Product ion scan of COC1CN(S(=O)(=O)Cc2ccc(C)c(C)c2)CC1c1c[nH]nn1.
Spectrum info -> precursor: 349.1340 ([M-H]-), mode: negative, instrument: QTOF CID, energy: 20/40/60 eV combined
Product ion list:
167.0939 100 | 349.1347 19 | 135.0679 12 | 108.0569 6 | 107.0492 4
